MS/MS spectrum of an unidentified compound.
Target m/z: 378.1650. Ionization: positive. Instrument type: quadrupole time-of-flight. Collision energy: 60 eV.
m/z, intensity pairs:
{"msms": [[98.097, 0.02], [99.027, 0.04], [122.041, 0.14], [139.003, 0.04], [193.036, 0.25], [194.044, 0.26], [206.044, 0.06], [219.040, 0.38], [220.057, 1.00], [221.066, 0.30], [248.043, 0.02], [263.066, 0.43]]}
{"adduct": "[M+H]+", "formula": "C19H24FN3O2S", "smiles": "c1cc(-c2nc(C)c(C(C)NC(=O)N3CCC(C)(O)CC3)s2)ccc1F", "name": "N-{1-[2-(4-fluorophenyl)-4-methyl-1,3-thiazol-5-yl]ethyl}-4-hydroxy-4-methylpiperidine-1-carboxamide"}
